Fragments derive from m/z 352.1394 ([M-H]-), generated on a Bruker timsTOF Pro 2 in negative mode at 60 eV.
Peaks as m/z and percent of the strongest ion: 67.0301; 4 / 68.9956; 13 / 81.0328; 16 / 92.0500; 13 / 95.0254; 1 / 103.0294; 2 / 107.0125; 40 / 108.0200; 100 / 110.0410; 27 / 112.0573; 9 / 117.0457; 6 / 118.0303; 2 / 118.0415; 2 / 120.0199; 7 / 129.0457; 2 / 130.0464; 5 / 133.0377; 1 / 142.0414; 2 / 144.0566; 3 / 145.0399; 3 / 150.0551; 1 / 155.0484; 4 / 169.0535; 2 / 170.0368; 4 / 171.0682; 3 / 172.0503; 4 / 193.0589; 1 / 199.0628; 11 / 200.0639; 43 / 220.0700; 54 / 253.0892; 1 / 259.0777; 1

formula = C16H18F3N5O
smiles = O=C(Nc1ccnn1Cc1ccccn1)N1CCC(C(F)(F)F)CC1
name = N-{1-[(pyridin-2-yl)methyl]-1H-pyrazol-5-yl}-4-(trifluoromethyl)piperidine-1-carboxamide
